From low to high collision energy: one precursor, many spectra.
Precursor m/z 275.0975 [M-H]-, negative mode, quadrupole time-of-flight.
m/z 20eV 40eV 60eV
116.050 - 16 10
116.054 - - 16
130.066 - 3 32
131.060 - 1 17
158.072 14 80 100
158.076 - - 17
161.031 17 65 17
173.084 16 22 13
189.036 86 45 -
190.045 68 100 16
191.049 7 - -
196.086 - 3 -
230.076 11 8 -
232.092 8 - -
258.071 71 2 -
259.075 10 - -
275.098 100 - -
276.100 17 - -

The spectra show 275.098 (C13H15N4OS-) as the strongest signal at low energy, with 158.072 (C9H8N3-) taking its place at high energy.
{"formula": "C13H16N4OS", "name": "2-{[5-(4-methylphenyl)-4H-1,2,4-triazol-3-yl]sulfanyl}butanamide", "smiles": "CCC(Sc1nnc(-c2ccc(C)cc2)[nH]1)C(N)=O"}
